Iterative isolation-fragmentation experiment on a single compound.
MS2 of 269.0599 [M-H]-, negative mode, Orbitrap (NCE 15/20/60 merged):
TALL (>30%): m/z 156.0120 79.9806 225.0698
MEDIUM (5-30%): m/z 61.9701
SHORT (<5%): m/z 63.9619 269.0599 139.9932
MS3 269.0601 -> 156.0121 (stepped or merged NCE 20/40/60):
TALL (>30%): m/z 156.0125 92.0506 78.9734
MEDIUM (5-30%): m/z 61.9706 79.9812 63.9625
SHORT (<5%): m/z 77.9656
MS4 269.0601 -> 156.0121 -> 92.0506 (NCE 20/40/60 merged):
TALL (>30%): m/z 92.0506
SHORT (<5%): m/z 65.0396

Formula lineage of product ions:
C11H13N2O4S- -(C5H7NO2)-> C6H6NO2S-
Formula: C11H14N2O4S
Smiles: C=CCN(C)c1ccc(S(N)(=O)=O)cc1C(=O)O
